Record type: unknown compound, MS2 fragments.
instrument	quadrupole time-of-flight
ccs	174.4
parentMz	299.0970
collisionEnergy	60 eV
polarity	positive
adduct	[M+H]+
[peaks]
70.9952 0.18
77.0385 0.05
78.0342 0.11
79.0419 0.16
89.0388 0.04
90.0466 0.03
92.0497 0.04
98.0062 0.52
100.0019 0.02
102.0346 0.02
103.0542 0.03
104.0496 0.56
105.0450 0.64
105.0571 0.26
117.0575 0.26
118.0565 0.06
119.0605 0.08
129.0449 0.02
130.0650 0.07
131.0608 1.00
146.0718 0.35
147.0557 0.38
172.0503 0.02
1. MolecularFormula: C15H14N4OS
2. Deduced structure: c1cc(C2(c3noc(Cc4cscn4)n3)CCC2)ccn1
